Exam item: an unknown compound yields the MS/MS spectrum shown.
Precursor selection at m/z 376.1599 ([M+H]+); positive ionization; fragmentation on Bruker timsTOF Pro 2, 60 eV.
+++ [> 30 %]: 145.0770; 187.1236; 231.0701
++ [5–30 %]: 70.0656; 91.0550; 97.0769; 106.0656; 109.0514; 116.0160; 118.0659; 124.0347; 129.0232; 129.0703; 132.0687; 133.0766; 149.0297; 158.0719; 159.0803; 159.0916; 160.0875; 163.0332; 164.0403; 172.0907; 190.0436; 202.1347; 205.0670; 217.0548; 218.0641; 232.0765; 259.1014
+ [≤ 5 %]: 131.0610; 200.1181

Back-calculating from [M+H]+, 376.1599 - 1.0073 yields a neutral mass of 375.1526 Da.
We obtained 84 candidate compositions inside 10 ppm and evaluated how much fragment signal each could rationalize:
C18H22FN5OS -0.8 ppm, 97%
C15H20F3N5O3 +2.1 ppm, 97%
C21H21N5S +2.3 ppm, 100%
C20H26ClN3S -2.6 ppm, 98%
Tied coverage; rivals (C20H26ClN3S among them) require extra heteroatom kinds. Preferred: C21H21N5S, +2.3 ppm, RDBE 14.
Proposed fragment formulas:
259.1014 C13H15N4S+, loss of C8H7N
232.0765 C11H12N4S+, loss of C10H10N
231.0701 C11H11N4S+, loss of C10H11N
217.0548 C10H9N4S+, loss of C11H13N
205.0670 C10H11N3S+, loss of C11H11N2
160.0875 C9H10N3+, loss of C12H12N2S
159.0803 C9H9N3+, loss of C12H13N2S
91.0550 C7H7+, loss of C14H15N5S; benzyl/tropylium
70.0656 C4H8N+, loss of C17H14N4S; pyrrolinium (proline/pyrrolidine immonium)
Annotation: Cc1ccc(-n2c(SCc3cccc(C#N)c3)nnc2N2CCCC2)cc1, C21H21N5S
